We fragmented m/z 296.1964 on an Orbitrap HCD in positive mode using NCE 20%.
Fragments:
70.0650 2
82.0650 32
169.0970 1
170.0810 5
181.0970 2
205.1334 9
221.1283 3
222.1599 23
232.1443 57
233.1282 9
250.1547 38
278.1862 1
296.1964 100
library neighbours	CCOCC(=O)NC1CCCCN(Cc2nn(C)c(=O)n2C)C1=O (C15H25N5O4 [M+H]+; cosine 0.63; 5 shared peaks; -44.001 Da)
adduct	[M+H]+
formula	C15H25N3O3
groups	amide, primary amine, pyrrolidine
name	rac-1-[(3R,4S)-1-(2-tert-butyl-1,3-oxazole-4-carbonyl)-4-ethoxypyrrolidin-3-yl]methanamine
smiles	c1(C(=O)N2CC(CN)C(OCC)C2)coc(C(C)(C)C)n1
